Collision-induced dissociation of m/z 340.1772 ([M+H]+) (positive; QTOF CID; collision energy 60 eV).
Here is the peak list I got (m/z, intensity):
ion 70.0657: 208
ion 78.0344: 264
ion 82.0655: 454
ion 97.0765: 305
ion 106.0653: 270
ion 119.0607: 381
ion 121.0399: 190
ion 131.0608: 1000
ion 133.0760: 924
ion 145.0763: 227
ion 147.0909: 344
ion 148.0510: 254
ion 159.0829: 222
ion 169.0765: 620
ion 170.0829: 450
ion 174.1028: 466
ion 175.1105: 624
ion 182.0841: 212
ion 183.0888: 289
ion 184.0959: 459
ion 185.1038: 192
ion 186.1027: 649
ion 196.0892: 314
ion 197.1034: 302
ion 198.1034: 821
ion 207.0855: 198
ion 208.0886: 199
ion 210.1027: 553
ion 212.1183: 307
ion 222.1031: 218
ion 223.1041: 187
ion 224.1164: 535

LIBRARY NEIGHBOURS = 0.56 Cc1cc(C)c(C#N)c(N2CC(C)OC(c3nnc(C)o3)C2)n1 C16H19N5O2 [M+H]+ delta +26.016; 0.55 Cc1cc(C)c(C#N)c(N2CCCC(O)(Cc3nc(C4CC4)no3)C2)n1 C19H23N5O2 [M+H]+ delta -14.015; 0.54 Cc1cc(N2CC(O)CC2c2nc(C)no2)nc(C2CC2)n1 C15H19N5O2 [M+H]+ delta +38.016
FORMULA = C18H21N5O2
PRECURSOR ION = C18H22N5O2+
FRAGMENTS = 198.1034 C12H12N3+; 186.1027 C11H12N3+; 169.0765 C11H9N2+; 133.0760 C8H9N2+; 131.0608 C8H7N2+
GROUPS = amide, tertiary amine, benzene ring, pyridine, piperazine
SMILES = NC(=O)c1cc(N2CCN(CC(=O)Nc3ccccc3)CC2)ccn1
NAME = 4-{4-[(phenylcarbamoyl)methyl]piperazin-1-yl}pyridine-2-carboxamide
